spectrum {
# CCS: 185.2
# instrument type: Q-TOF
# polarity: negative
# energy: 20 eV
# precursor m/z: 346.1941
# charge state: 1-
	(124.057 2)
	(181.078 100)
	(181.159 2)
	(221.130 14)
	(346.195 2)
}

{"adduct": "[M-H]-", "formula": "C19H26FN3O2", "fragments": "221.130 C12H17N2O2-; 181.078 C9H10FN2O-", "name": "2-{[(1-{bicyclo[2.2.1]heptan-2-yl}ethyl)carbamoyl]amino}-N-(5-fluoro-2-methylphenyl)acetamide", "smiles": "O=C(NCC(=O)Nc1cc(F)ccc1C)NC(C)C1CC2CCC1C2"}
